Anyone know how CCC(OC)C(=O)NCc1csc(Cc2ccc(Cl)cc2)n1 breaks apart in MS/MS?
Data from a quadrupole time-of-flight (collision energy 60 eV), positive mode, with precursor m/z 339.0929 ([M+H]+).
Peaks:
70.9954 8
73.0652 6
89.0391 6
99.0000 2
125.0162 100
Collision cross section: 175.6
